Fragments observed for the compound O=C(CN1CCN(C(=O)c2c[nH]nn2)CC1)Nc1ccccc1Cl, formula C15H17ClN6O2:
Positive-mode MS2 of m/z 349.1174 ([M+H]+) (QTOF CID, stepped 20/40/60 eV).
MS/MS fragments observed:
>30% | 97.0766 [C5H9N2+] / 165.0778 [C7H9N4O+] / 194.1042 [C8H12N5O+] / 349.1177 [C15H18ClN6O2+]
5-30% | 70.0290 [C3H4NO+] / 83.0605 [C4H7N2+] / 84.0682 [C4H8N2+] / 96.0198 [C3H2N3O+] / 99.0919 [C5H11N2+] / 139.0621 [C5H7N4O+] / 252.0904 [C12H15ClN3O+]
